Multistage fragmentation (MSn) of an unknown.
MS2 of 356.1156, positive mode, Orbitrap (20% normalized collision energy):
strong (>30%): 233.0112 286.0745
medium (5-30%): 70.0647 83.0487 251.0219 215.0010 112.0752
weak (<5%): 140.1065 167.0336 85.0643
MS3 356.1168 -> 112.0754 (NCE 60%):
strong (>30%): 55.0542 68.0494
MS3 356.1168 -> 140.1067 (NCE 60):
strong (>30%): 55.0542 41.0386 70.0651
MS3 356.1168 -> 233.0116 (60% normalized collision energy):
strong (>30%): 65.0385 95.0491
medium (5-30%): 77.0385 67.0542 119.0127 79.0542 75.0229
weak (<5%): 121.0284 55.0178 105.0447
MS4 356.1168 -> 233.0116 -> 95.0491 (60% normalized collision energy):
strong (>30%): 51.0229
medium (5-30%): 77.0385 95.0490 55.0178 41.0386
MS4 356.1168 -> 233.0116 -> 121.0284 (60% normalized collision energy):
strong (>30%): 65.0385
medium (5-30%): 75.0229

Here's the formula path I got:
C16H22NO6S+ -(C10H12O5S)-> C6H10NO+
C16H22NO6S+ -(C8H8O5S)-> C8H14NO+
{"adduct": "[M+H]+", "formula": "C16H21NO6S", "smiles": "COc1cc(C(=O)O)ccc1S(=O)(=O)N(CC1CCOC1)C1CC1"}
